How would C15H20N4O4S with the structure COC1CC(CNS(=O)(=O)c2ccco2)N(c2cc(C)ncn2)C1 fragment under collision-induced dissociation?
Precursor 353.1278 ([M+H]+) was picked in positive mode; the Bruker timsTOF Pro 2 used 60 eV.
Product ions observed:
peakList = [
    (80.0500,0.11,"C5H6N+"),
    (83.0135,0.07),
    (93.0449,0.24,"C5H5N2+"),
    (107.0607,0.08,"C6H7N2+"),
    (122.0717,0.12,"C6H8N3+"),
    (130.9801,0.13,"C4H3O3S+"),
    (133.0764,0.09,"C8H9N2+"),
    (134.0715,1.00,"C7H8N3+"),
    (146.0714,0.07,"C8H8N3+"),
    (159.0793,0.08),
    (160.0871,0.49,"C9H10N3+"),
    (174.1027,0.12,"C10H12N3+")
]
